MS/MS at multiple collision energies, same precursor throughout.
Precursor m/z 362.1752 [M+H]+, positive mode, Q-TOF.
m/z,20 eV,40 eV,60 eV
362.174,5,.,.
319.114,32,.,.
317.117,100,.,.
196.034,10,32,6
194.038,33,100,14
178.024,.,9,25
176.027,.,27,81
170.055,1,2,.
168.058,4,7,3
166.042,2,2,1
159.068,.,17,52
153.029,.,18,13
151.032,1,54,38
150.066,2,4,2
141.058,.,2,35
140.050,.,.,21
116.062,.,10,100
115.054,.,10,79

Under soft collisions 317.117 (C16H18ClN4O+) leads; under hard collisions 116.062 (C9H8+) leads.
{"fragments": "317.117 C16H18ClN4O+, 194.038 C10H9ClNO+, 176.027 C10H7ClN+, 151.032 C9H8Cl+, 141.058 C10H7N+, 140.050 C10H6N+, 116.062 C9H8+, 115.054 C9H7+", "formula": "C18H24ClN5O", "smiles": "Cn1cc(C(CNC(=O)N2CCc3c(Cl)cccc3C2)N(C)C)cn1", "name": "5-chloro-N-[2-(dimethylamino)-2-(1-methyl-1H-pyrazol-4-yl)ethyl]-1,2,3,4-tetrahydroisoquinoline-2-carboxamide"}
